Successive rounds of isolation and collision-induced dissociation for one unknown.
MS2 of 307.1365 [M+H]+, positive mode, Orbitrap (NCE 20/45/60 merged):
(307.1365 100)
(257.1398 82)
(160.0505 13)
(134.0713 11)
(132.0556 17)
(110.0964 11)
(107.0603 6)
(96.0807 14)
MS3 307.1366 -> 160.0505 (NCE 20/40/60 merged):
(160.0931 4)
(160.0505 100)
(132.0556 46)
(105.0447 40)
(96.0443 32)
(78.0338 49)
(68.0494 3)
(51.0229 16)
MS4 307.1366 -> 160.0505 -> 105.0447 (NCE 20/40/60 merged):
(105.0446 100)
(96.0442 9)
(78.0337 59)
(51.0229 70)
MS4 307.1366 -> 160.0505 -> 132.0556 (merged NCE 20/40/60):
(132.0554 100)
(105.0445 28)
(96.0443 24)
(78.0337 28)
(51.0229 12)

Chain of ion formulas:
C15H17F2N4O+ -(C7H11F2N)-> C8H6N3O+ -(C2HNO)-> C6H5N2+
C15H17F2N4O+ -(C7H11F2N)-> C8H6N3O+ -(CO)-> C7H6N3+
Formula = C15H16F2N4O
Smiles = O=C(Cn1ncc2ncccc21)N1CCC2(CC1)CC2(F)F
